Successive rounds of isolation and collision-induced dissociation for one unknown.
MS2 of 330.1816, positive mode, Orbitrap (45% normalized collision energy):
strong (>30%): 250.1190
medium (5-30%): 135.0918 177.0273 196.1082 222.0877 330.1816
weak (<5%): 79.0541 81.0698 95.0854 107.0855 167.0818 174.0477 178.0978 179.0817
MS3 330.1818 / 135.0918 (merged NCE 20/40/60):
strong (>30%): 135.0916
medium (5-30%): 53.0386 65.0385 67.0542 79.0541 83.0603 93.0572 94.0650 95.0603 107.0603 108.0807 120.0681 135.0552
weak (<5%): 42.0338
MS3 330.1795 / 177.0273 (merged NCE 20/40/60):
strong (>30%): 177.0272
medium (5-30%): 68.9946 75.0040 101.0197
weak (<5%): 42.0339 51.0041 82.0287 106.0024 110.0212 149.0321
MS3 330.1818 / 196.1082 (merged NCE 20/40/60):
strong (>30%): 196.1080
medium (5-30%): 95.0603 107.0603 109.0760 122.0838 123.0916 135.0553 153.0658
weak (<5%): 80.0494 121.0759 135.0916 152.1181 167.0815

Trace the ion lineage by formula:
C18H24N3O3+, minus C10H13NO3 gives C8H11N2+
C18H24N3O3+, minus C9H10O gives C9H14N3O2+
ADDUCT: [M+H]+
FORMULA: C18H23N3O3
SMILES: Cn1cncc1C1CN(C(=O)C2CC3C=CC2CC3)CC1C(=O)O
